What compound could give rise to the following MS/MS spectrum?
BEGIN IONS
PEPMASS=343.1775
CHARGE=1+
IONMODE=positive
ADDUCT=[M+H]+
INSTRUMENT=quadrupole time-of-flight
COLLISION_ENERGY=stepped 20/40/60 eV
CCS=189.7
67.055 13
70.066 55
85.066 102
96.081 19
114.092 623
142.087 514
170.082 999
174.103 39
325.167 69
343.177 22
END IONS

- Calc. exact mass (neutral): 342.1692
- Write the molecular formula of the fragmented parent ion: C18H23N4O3+
- Annotate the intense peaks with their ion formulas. 170.082 C8H12NO3+, 142.087 C7H12NO2+, 114.092 C6H12NO+
- m/z 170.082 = C8H12NO3+
- Which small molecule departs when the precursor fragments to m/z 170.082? C10H11N3
- Which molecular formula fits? C18H22N4O3
- Hydrogen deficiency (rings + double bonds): 10
- Groups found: amide, lactam, alcohol, benzene ring, pyrazole
- Canonical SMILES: Cc1ccccc1-c1cc(NC(=O)CN2CCCCC(O)C2=O)[nH]n1
